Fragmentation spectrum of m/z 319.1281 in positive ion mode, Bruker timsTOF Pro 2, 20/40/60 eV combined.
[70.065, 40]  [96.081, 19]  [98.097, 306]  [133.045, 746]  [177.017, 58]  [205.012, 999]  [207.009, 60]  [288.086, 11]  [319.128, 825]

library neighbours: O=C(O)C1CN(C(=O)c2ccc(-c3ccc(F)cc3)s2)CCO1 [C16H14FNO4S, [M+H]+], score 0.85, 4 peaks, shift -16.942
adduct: [M+H]+
formula: C17H19FN2OS
fragments: 205.012 C11H6FOS+, 177.017 C10H6FS+, 98.097 C6H12N+, 70.065 C4H8N+
smiles: CN1CCC(NC(=O)c2ccc(-c3ccc(F)cc3)s2)CC1
name: 5-(4-fluorophenyl)-N-(1-methylpiperidin-4-yl)thiophene-2-carboxamide
